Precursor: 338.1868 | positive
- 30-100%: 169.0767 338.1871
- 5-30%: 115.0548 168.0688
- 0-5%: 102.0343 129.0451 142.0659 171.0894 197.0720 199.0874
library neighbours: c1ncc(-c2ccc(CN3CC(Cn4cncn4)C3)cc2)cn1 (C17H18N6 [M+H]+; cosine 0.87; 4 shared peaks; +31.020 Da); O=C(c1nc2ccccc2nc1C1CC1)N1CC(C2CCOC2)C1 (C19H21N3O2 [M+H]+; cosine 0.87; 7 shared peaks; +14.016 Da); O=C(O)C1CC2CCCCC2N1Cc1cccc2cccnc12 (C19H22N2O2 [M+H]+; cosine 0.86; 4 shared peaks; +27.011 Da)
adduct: [M+H]+
formula: C20H23N3O2
fragments: 169.0767 C11H9N2+; 168.0688 C11H8N2+; 129.0451 C8H5N2+
smiles: O=C(c1nc2ccccc2nc1C1CC1)N1CCC(C2CCOC2)C1
name: 2-cyclopropyl-3-[3-(oxolan-3-yl)pyrrolidine-1-carbonyl]quinoxaline
instrument: Bruker timsTOF Pro 2
collision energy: 20/40/60 eV combined
ccs: 178.2
